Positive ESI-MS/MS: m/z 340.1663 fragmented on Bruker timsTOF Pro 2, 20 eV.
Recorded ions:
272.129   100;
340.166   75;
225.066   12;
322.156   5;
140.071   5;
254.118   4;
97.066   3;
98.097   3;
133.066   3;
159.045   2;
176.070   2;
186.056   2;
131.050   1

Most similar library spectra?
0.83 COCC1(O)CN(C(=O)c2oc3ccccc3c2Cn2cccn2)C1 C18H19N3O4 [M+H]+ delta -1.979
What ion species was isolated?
[M+H]+
Formulas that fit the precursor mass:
C19H21N3O3 (+2.2 ppm), C13H23F2N3O5 (-4.6 ppm), C14H21F4N3O2 (+6.0 ppm), C14H30ClN3S2 (+6.1 ppm); 44 CHNOPSFCl formulas within 10 ppm
Which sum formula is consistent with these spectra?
C19H21N3O3
Fragment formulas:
322.156 C19H20N3O2+; 272.129 C16H18NO3+; 254.118 C16H16NO2+; 225.066 C13H9N2O2+; 140.071 C7H10NO2+
Putative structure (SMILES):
O=C(NCC1CCCC1O)c1oc2ccccc2c1Cn1cccn1
